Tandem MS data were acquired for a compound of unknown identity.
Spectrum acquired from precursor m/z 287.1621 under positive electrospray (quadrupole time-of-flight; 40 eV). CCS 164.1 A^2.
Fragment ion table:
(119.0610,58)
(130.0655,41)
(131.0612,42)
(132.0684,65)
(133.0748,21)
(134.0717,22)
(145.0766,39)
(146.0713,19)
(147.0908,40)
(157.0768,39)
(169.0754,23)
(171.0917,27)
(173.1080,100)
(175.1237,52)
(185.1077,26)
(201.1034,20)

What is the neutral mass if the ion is [M+H]+? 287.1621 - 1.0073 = 286.1548 Da.
Tolerance 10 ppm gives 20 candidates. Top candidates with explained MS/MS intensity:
C11H19FN6O2 -1.8 ppm, 48%
C14H18N6O +2.1 ppm, 97%
C9H18F4N6 +6.7 ppm, 41%
C16H27ClS +9.2 ppm, 41%
Best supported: C14H18N6O, mass error +2.1 ppm, RDBE 9.
Formulas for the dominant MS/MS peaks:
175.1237 C11H15N2+, loss of C3H4N4O
173.1080 C11H13N2+, loss of C3H6N4O
132.0684 C8H8N2+, loss of C6H11N4O
131.0612 C8H7N2+, loss of C6H12N4O
119.0610 C7H7N2+, loss of C7H12N4O
Substructure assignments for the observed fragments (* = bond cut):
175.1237 *Nc1ccccc1N1CCCCC1
173.1080 *Nc1ccccc1N1CCCCC1
Annotation: O=C(Cn1cnnn1)Nc1ccccc1N1CCCCC1, C14H18N6O
